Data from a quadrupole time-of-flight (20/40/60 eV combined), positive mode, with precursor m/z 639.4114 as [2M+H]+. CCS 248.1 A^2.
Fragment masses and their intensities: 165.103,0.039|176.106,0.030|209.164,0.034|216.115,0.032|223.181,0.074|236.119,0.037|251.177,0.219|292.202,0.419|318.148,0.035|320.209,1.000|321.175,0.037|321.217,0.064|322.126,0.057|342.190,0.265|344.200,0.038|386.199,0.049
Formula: C16H25N5O2
Smiles: CC1CCCN(C(=O)C2CCN(C(=O)Cn3ccnn3)CC2)C1
